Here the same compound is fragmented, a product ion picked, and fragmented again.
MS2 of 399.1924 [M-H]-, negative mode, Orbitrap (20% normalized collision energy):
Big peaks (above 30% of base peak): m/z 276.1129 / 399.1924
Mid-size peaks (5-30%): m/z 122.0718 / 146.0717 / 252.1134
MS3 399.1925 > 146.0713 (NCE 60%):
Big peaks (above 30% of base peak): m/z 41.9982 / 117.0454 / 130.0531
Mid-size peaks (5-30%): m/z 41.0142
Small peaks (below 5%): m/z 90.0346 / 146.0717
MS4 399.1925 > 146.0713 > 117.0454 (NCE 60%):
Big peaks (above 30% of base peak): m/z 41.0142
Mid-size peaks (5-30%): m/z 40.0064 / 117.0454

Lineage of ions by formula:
C23H23N6O- -(C15H15N3O)-> C8H8N3- -(CH3N)-> C7H5N2-
Give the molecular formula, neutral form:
C23H24N6O
Structure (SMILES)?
Cc1cc(C)nc(NC(Cc2ccccc2)C(=O)NCc2nc3ccccc3[nH]2)n1
